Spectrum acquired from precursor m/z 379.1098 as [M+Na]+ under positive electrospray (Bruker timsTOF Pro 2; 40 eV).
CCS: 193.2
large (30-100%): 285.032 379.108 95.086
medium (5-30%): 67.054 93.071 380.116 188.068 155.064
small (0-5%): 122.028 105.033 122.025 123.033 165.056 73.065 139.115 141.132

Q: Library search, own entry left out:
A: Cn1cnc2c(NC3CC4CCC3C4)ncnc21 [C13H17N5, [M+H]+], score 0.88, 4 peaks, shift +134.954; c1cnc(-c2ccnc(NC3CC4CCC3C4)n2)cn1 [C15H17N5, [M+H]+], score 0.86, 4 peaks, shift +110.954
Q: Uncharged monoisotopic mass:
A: 356.1195
Q: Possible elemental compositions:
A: C13H26Cl2N4OS (+0.4 ppm), C19H20N2O3S (+3.1 ppm), C16H18F2N2O5 (+6.2 ppm), C9H21F4N4O4P (-8.6 ppm); 99 CHNOPSFCl formulas within 10 ppm
Q: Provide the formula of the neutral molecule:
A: C19H20N2O3S
Q: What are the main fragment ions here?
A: 285.032 C14H9N2O3S+; 95.086 C7H11+; 67.054 C5H7+
Q: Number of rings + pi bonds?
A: 11
Q: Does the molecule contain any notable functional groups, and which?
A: amide; aniline nitrogen; sulfonamide; benzene ring
Q: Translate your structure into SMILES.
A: C1CC1C(NC(=O)CN1c2cccc3cccc(c23)S1(=O)=O)C1CC1
